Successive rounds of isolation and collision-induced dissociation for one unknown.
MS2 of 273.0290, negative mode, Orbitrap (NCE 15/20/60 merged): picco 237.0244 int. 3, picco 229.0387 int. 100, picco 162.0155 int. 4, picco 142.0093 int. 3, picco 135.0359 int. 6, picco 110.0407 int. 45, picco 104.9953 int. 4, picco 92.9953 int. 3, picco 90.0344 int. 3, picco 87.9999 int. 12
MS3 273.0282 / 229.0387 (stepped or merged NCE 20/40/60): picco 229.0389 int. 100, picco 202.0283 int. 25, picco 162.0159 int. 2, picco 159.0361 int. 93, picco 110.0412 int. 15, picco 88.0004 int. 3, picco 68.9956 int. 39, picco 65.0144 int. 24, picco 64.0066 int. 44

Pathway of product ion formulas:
C11H5F4N2O2-, minus CO2 gives C10H5F4N2-
Determine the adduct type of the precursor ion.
[M-H]-
Neutral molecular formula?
C11H6F4N2O2
Translate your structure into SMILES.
O=C(O)c1cnn(-c2ccc(F)cc2)c1C(F)(F)F
